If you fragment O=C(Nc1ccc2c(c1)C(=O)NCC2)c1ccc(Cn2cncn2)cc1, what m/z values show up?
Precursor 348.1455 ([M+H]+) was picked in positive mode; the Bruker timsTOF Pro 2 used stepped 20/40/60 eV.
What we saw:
89.0392 0.12 [C7H5+]
90.0468 0.36 [C7H6+]
91.0544 0.27 [C7H7+]
118.0417 0.34
119.0494 0.83 [C8H7O+]
159.0558 0.04 [C9H7N2O+]
193.0892 0.05 [C14H11N+]
206.0970 0.04 [C15H12N+]
207.1037 0.04 [C15H13N+]
208.1126 0.10 [C15H14N+]
218.0965 0.07 [C16H12N+]
236.1071 0.13 [C16H14NO+]
251.1180 0.10 [C16H15N2O+]
261.1022 0.05 [C17H13N2O+]
279.1131 1.00 [C17H15N2O2+]
348.1459 0.69 [C19H18N5O2+]
CCS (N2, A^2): 178.6
